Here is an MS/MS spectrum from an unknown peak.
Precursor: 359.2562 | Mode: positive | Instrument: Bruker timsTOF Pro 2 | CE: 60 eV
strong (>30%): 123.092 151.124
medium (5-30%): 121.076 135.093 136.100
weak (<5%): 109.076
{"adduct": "[M+H]+", "formula": "C19H30N6O", "smiles": "CCc1nn(C)c(CC)c1CN1CC(OC)CC1c1nnc2n1CCC2"}
